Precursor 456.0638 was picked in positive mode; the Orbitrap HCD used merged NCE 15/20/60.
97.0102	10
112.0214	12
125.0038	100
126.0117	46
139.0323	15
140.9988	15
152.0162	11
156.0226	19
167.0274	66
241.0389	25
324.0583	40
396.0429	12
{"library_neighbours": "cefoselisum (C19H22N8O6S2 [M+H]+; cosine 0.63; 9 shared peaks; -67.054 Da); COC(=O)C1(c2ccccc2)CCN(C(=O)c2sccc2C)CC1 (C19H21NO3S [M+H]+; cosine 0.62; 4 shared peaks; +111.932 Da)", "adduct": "[M+H]+", "formula": "C16H17N5O7S2", "class": "Beta lactams", "np_class": "Amino acids and Peptides / β-lactams", "smiles": "C12SCC(COC(C)=O)=C(C(=O)O)N1C(=O)C2NC(=O)C(=NOC)c1csc(N)n1", "name": "cefotaxime", "reported_from": "Melodinus khasianus, Melodinus cochinchinensis"}
